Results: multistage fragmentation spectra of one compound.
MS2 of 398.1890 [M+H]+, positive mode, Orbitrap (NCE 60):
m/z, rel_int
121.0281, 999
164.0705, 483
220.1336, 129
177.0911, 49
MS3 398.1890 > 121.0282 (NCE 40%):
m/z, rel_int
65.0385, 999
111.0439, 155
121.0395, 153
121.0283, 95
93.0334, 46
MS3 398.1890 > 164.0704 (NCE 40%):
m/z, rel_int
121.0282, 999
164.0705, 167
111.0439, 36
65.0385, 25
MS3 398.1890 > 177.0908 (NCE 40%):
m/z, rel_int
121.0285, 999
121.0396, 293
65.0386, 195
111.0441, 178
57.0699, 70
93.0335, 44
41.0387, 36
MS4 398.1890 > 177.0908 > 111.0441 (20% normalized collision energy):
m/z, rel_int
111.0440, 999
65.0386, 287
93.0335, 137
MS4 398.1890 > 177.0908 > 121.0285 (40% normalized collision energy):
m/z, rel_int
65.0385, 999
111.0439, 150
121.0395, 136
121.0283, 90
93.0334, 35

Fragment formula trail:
C22H28N3O2S+ -(C15H23N3S)-> C7H5O2+
C22H28N3O2S+ -(C13H18N2S)-> C9H10NO2+
C22H28N3O2S+ -(C11H15N3S)-> C11H13O2+ -(C4H8)-> C7H5O2+
State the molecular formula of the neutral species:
C22H27N3O2S
Translate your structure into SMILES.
CCCCOc1ccc(C(=O)NCCn2nc(C)c(-c3ccsc3)c2C)cc1
